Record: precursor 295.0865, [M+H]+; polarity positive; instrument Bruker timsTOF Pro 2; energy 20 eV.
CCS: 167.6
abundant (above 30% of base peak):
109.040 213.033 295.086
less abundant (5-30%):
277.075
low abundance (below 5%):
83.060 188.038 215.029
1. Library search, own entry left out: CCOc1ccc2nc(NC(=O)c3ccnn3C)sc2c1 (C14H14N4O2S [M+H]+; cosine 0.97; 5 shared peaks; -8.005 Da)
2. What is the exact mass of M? 294.0787
3. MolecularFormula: C12H14N4O3S
4. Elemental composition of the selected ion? C12H15N4O3S+
5. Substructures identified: ester, amide, methoxy, pyrazole, thiazole
6. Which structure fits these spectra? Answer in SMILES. CCc1nc(NC(=O)c2ccnn2C)sc1C(=O)OC
